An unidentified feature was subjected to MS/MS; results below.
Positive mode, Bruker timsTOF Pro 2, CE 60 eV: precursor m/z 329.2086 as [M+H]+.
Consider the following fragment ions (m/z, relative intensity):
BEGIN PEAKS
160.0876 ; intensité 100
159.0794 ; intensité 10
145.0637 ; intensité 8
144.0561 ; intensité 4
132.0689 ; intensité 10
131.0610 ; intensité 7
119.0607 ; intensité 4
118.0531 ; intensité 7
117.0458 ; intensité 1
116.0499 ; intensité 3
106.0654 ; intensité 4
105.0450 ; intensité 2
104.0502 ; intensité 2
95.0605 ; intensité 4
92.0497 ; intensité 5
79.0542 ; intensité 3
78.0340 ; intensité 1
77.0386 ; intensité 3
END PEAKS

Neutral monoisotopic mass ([M+H]+): 329.2086 - 1.0073 = 328.2013 Da
10 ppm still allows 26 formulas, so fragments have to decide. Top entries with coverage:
C17H24N6O +0.5 ppm, 99%
C14H25FN6O2 -3.0 ppm, 35%
C15H29N4O2P -4.5 ppm, 25%
Best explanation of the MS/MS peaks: C17H24N6O (+0.5 ppm, RDBE 9).
Taking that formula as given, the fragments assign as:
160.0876 C9H10N3+, loss of C8H15N3O
144.0561 C8H6N3+, loss of C9H19N3O
132.0689 C8H8N2+, loss of C9H17N4O
131.0610 C8H7N2+, loss of C9H18N4O
118.0531 C7H6N2+, loss of C10H19N4O
106.0654 C7H8N+, loss of C10H17N5O
92.0497 C6H6N+, loss of C11H19N5O
Final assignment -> 1-[1-({1,3-dimethyl-1H-pyrazolo[3,4-b]pyridin-5-yl}methyl)piperidin-3-yl]imidazolidin-2-one, C17H24N6O, C1(=O)NCCN1C1CCCN(Cc2cnc3c(c2)c(C)nn3C)C1
